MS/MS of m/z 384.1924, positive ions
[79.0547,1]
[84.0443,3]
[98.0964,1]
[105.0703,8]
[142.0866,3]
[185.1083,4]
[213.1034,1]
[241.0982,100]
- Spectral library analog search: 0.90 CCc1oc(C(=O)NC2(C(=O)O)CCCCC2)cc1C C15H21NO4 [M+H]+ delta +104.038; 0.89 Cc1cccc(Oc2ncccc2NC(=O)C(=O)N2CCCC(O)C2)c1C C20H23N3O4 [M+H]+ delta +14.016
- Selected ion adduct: [M+H]+
- Formula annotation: C21H25N3O4
- Structure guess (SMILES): Cc1cccc(Oc2ncccc2NC(=O)C(=O)N2CC(C)OC(C)C2)c1C
- Instrument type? Bruker timsTOF Pro 2
- Energy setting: 40 eV
- Collision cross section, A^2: 203.5
